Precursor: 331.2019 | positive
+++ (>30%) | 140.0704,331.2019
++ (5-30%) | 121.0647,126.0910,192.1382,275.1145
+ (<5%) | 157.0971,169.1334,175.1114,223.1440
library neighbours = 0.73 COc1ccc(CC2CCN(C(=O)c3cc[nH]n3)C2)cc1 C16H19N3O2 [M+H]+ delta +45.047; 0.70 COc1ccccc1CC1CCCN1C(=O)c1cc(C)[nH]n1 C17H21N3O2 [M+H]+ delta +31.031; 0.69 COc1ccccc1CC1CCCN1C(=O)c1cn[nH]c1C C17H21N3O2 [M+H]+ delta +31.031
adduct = [M+H]+
formula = C19H26N2O3
fragments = 192.1382 C12H18NO+; 140.0704 C7H10NO2+; 121.0647 C8H9O+
smiles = COc1ccccc1CC1CCCN1C(=O)C1CCN(C)C(=O)C1
instrument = Orbitrap ID-X
collision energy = 20% (normalized)
